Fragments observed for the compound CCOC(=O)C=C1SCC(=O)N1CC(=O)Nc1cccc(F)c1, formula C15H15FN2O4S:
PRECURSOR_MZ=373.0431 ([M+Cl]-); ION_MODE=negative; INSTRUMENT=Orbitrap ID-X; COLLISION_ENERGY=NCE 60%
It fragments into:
mz:57.975 h:6
mz:65.998 h:29
mz:72.975 h:24
mz:80.014 h:8
mz:102.001 h:11
mz:110.040 h:13
mz:112.040 h:100
mz:126.001 h:4
mz:126.055 h:11
mz:129.996 h:6
mz:135.036 h:4
mz:151.980 h:8
mz:153.996 h:21
mz:184.006 h:8
mz:186.022 h:23
mz:189.046 h:35
mz:198.022 h:11
mz:217.041 h:57
mz:226.017 h:8
mz:235.051 h:5
